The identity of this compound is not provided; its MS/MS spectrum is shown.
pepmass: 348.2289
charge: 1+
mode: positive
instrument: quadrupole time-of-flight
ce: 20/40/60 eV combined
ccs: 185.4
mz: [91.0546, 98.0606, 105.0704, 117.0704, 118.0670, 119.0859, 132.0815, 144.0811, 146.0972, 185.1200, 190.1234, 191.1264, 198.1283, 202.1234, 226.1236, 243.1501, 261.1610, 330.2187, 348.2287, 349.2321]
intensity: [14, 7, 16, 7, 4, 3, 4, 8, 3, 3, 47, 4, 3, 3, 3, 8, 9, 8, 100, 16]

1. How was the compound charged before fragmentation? [M+H]+
2. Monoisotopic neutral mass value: 347.2209
3. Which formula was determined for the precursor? C19H30N3O3+
4. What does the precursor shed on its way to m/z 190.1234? C7H14N2O2
5. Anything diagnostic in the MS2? 91.0546 = benzyl/tropylium
6. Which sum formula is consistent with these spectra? C19H29N3O3
7. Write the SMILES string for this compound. NC(=O)CC1(O)CCCN(Cc2ccc(CN3CCOCC3)cc2)C1
